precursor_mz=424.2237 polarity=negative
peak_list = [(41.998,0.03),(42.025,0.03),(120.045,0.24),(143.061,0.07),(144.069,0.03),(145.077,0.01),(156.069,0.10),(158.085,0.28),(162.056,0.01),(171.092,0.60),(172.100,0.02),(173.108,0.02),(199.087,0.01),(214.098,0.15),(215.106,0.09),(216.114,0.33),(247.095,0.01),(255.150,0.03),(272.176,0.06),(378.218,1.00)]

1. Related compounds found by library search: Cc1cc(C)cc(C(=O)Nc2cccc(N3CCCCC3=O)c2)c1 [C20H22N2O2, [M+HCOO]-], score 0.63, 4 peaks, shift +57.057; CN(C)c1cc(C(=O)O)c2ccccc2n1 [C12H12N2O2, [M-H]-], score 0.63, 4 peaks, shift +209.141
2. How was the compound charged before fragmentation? [M+HCOO]-
3. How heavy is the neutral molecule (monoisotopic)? 379.2260
4. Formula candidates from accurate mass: C13H27F2N9O2 (-0.2 ppm), C15H30F5N3O2 (-0.8 ppm), C23H29N3O2 (-1.3 ppm), C14H31FN7O2P (-1.6 ppm), C16H29N9S (-3.1 ppm); 18 CHNOPSFCl formulas within 5 ppm
5. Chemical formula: C23H29N3O2
6. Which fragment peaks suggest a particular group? 41.998 = cyanate
7. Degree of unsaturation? 11
8. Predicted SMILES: CCCCOc1ccc(CNC(=O)CCc2ccc3nc(CC)[nH]c3c2)cc1
9. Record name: N-[(4-BUTOXYPHENYL)METHYL]-3-(2-ETHYL-1H-1,3-BENZODIAZOL-5-YL)PROPANAMIDE
10. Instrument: Orbitrap ID-X, MSn scans merged into one pseudo-MS2
11. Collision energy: stepped or merged NCE 15/20/40/60
